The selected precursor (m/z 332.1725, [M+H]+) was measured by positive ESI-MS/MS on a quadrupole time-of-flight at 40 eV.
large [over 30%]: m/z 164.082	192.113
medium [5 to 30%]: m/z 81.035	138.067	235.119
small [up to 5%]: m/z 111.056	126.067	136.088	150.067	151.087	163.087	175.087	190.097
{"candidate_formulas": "C10H27Cl2N7O (-0.6 ppm), C15H29Cl2F2N (+2.1 ppm), C16H21N5O3 (+2.4 ppm), C12H27ClFN3O4 (-6.6 ppm), C11H19F2N9O (-8.6 ppm); 36 CHNOPSFCl formulas within 10 ppm", "formula": "C16H21N5O3", "smiles": "Cn1ccnc(N2CCCC(NC(=O)NCc3ccoc3)C2)c1=O"}
